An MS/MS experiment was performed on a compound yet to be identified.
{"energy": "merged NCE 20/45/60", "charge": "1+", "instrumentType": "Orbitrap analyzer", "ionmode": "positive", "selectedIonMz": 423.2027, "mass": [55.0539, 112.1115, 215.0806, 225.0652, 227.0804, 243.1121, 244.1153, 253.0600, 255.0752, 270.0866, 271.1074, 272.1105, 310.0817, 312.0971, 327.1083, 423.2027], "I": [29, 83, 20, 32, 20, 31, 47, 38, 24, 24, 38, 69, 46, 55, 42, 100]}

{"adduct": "[M+H]+", "formula": "C23H26N4O4", "smiles": "O=c1c2cc(C(=O)NC3CCCCCC3)cnc2n(-c2ccc(OC)cc2)c(=O)n1C", "name": "N-CYCLOHEPTYL-1-(4-METHOXYPHENYL)-3-METHYL-2,4-DIOXO-1H,2H,3H,4H-PYRIDO[2,3-D]PYRIMIDINE-6-CARBOXAMIDE"}
